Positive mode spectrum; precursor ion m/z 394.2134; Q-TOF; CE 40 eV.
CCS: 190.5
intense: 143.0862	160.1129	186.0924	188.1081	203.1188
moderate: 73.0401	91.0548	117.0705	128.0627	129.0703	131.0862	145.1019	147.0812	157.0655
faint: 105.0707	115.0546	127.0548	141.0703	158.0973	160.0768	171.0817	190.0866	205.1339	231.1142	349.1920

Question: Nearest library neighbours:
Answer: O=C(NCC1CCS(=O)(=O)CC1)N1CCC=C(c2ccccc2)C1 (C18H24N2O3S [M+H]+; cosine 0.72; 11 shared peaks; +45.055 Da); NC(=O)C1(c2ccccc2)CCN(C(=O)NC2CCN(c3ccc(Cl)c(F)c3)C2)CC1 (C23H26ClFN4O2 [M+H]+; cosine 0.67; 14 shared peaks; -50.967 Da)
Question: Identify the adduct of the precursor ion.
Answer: [M+H]+
Question: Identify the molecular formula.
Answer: C23H27N3O3
Question: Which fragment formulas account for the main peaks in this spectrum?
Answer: 203.1188 C12H15N2O+; 188.1081 C12H14NO+; 186.0924 C12H12NO+; 160.1129 C11H14N+; 157.0655 C11H9O+; 143.0862 C11H11+; 131.0862 C10H11+; 129.0703 C10H9+
Question: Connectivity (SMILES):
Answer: NC(=O)C1(c2ccccc2)CCN(C(=O)NCC2CCOc3ccccc32)CC1
